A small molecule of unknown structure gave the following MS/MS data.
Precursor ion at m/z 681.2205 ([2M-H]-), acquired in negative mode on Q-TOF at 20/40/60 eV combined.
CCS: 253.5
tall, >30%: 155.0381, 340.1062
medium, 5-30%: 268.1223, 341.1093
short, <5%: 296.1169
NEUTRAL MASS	341.1142
PRECURSOR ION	C30H39Cl2N6O8-
FRAGMENTS	340.1062 C15H19ClN3O4-; 296.1169 C14H19ClN3O2-; 268.1223 C13H19ClN3O-; 155.0381 C7H8ClN2-
FORMULA	C15H20ClN3O4
RDBE	7
GROUPS	carboxylic acid, amide, pyrimidine, aryl chloride
SMILES	CC(C)c1ncc(Cl)c(C(=O)N(CC(=O)O)C2CCOCC2)n1
NAME	2-{1-[5-chloro-2-(propan-2-yl)pyrimidin-4-yl]-N-(oxan-4-yl)formamido}acetic acid
